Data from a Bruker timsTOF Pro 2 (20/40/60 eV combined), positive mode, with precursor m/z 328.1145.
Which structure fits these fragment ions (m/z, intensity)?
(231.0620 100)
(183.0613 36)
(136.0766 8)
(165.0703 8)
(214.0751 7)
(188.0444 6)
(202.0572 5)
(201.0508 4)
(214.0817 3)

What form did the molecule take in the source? [M+H-NH3]+
Give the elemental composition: C19H18F2N2O2
Tentative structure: Cc1cc(F)ccc1-c1ccc(C(=O)N2CCCC2C(N)=O)cc1F
Compound: 1-{2,4'-difluoro-2'-methyl-[1,1'-biphenyl]-4-carbonyl}pyrrolidine-2-carboxamide
